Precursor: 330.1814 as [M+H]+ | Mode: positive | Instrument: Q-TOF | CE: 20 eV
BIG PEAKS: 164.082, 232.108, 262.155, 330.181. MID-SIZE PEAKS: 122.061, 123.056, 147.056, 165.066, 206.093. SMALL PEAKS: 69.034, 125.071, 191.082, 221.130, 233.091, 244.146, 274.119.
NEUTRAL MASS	329.1739
PRECURSOR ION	C18H24N3O3+
FRAGMENTS	262.155 C14H20N3O2+, 232.108 C12H14N3O2+, 206.093 C10H12N3O2+, 164.082 C8H10N3O+, 147.056 C8H7N2O+, 123.056 C6H7N2O+, 122.061 C7H8NO+
FORMULA	C18H23N3O3
RDBE	9
GROUPS	amide; benzene ring
SMILES	CC(C)(C)CC(=O)Nc1ccc(OCc2noc(C3CC3)n2)cc1
